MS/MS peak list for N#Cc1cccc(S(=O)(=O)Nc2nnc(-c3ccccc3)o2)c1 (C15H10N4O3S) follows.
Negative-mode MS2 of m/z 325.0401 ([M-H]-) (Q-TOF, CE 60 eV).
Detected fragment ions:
Peak m/z: 102.0354,103.9683,115.0307,118.0306,142.0413,206.0033
INTENSITY: 100,8,14,14,35,16
assignment: C7H4N-,-,C7H3N2-,-,C8H4N3-,C8H4N3O2S-
